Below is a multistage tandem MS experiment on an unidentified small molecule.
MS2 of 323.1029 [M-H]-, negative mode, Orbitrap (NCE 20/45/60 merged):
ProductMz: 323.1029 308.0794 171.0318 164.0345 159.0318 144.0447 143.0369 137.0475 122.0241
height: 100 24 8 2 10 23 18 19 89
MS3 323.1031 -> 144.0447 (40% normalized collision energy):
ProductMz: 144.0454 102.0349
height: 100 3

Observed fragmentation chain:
C18H15N2O4- -(C9H9NO3)-> C9H6NO-
formula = C18H16N2O4
smiles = COc1ccc(NC(=O)c2c[nH]c3ccccc3c2=O)c(OC)c1
